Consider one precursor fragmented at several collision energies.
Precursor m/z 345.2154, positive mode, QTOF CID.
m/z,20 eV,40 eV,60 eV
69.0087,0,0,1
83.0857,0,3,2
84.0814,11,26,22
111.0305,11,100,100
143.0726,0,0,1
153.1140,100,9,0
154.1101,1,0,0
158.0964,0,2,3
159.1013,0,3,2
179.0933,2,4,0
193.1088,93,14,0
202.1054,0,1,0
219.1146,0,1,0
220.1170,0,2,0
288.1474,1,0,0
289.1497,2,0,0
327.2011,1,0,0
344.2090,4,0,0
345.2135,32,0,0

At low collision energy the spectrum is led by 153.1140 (C7H13N4+); at high energy, 111.0305 (C3H3N4O+) takes over.
ADDUCT	[M+H]+
FRAGMENTS	193.1088 C9H13N4O+; 153.1140 C7H13N4+; 111.0305 C3H3N4O+; 84.0814 C5H10N+
FORMULA	C16H24N8O
SMILES	O=C(Nc1ncn(C2CCCCC2)n1)N1CCCC(n2cncn2)C1
NAME	N-(1-cyclohexyl-1H-1,2,4-triazol-3-yl)-3-(1H-1,2,4-triazol-1-yl)piperidine-1-carboxamide
